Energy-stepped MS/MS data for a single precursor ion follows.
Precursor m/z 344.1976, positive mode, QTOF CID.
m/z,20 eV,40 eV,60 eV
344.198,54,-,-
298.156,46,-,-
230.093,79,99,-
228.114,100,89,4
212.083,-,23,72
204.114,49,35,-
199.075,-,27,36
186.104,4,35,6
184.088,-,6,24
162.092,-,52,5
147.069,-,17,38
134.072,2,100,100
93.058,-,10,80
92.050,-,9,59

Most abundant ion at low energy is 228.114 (C13H14N3O+); at high energy it is 134.072 (C7H8N3+).
Anyone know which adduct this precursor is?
[M+H]+
Exercise: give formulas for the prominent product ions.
298.156 C17H20N3O2+, 230.093 C12H12N3O2+, 228.114 C13H14N3O+, 212.083 C12H10N3O+, 204.114 C11H14N3O+, 186.104 C11H12N3+, 184.088 C11H10N3+, 162.092 C10H12NO+
Which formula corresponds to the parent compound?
C19H25N3O3
Write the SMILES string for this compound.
CCOC1CC(Cc2nc(-c3cccc(NC(=O)C(C)C)c3)no2)C1
Annotated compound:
N-(3-{5-[(3-ethoxycyclobutyl)methyl]-1,2,4-oxadiazol-3-yl}phenyl)-2-methylpropanamide
